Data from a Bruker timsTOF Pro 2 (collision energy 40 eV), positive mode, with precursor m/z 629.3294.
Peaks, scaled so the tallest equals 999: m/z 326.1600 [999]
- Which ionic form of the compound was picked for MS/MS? [2M+Na]+
- What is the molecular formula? C15H21N5O2
- Identify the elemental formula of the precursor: C30H42N10NaO4+
- Anyone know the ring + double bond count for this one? 8
